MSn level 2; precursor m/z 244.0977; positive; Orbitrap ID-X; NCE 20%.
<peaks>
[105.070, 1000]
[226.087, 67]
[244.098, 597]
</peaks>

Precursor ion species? [M+H]+. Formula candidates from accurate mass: C9H16F3NOS (-0.2 ppm), C7H19ClN3O2P (+0.3 ppm), C11H14FNO4 (-1.1 ppm), C6H15ClFN5O2 (+2.4 ppm), C14H13NO3 (+3.6 ppm); 8 CHNOPSFCl formulas within 5 ppm. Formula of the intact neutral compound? C14H13NO3. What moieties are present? carboxylic acid, benzene ring, pyridine. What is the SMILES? O=C(O)c1cccn(Cc2cccc(C)c2)c1=O.
